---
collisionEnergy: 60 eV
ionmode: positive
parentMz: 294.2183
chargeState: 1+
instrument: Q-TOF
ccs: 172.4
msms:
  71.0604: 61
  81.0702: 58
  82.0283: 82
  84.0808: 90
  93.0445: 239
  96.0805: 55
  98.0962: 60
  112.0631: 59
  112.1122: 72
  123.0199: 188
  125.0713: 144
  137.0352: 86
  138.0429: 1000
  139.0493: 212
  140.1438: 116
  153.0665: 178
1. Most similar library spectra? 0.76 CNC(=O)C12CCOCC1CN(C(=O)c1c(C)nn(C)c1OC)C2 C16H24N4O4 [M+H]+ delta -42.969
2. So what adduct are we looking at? [M+H]+
3. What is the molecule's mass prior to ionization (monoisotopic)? 293.2103
4. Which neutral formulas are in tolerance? C9H27N9S (0.0 ppm), C13H28FN3O3 (-1.5 ppm), C16H27N3O2 (+2.4 ppm), C14H32NO3P (-3.3 ppm), C15H32ClNO2 (-3.9 ppm); 9 CHNOPSFCl formulas within 10 ppm
5. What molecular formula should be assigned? C16H27N3O2
6. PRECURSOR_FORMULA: C16H28N3O2+
7. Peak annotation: 153.0665 C7H9N2O2+, 140.1438 C9H18N+, 138.0429 C6H6N2O2+, 125.0713 C6H9N2O+, 93.0445 C5H5N2+
8. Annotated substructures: amide, methoxy, piperidine, pyrazole
9. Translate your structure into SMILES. CCCC1(C)CCCN(C(=O)c2c(C)nn(C)c2OC)C1
